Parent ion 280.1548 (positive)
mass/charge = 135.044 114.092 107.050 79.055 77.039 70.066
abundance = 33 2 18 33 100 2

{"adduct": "[M+H]+", "neutral_mass": "279.1471", "formula": "C15H21NO4", "precursor_ion": "C15H22NO4+", "diagnostic_ions": "77.039 = phenyl", "groups": "amide, phenol, methoxy, benzene ring, morpholine", "smiles": "COCC1CN(C(=O)c2cccc(C)c2O)CC(C)O1", "name": "2-[2-(methoxymethyl)-6-methylmorpholine-4-carbonyl]-6-methylphenol", "instrument": "Bruker timsTOF Pro 2", "collision_energy": "60 eV", "ccs": "161.8"}
